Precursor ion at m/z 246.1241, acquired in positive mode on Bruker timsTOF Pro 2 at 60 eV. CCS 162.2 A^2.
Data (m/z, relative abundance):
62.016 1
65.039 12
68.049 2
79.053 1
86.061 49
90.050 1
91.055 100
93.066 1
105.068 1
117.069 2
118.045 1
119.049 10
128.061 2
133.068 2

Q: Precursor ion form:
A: [M+H]+
Q: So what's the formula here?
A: C13H15N3O2
Q: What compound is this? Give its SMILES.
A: Cc1cccc(-c2nc(C3COCCN3)no2)c1
